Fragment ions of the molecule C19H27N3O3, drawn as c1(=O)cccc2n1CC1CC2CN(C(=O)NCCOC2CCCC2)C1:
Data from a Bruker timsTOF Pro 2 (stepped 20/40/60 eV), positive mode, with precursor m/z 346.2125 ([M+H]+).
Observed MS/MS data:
Masse 148.076 Int. 117 C9H10NO+, Masse 160.076 Int. 192 C10H10NO+, Masse 174.092 Int. 82 C11H12NO+, Masse 191.119 Int. 148 C11H15N2O+, Masse 217.098 Int. 338 C12H13N2O2+
Masse 260.140 Int. 352 C14H18N3O2+, Masse 278.151 Int. 999 C14H20N3O3+, Masse 346.213 Int. 290 C19H28N3O3+
CCS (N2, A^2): 175.2
